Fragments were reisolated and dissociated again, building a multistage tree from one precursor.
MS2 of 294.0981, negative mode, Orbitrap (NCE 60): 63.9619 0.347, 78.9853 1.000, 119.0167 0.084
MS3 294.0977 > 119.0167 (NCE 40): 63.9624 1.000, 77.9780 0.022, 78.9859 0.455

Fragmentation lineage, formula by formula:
C12H18F2NO3S- -(C8H11F2NO)-> C4H7O2S-
What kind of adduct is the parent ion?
[M-H]-
What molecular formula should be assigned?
C12H19F2NO3S
What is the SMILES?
CS(=O)(=O)C1(CNC(=O)C2CCCC(F)(F)C2)CC1
